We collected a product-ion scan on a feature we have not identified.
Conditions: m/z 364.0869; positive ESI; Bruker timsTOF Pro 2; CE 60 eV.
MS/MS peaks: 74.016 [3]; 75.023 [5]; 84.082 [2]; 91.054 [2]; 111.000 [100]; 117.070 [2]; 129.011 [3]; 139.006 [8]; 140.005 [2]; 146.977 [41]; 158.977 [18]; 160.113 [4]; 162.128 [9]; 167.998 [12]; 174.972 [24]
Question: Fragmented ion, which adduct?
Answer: [M+H]+
Question: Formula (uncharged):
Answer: C19H19Cl2NO2
Question: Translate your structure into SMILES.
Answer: O=C(O)C(c1ccc(Cl)c(Cl)c1)N1CCC(c2ccccc2)CC1
Question: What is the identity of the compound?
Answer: 2-(3,4-dichlorophenyl)-2-(4-phenylpiperidin-1-yl)acetic acid
